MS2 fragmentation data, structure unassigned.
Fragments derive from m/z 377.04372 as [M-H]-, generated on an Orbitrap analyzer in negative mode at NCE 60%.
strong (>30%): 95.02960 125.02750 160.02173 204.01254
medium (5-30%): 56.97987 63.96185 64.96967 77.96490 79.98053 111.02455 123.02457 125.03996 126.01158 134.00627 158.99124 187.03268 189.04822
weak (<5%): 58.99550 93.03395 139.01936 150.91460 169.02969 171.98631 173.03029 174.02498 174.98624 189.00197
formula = C17H15FN2O3S2
smiles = COc1ccc(F)cc1S(=O)(=O)NCc1cccnc1-c1ccsc1
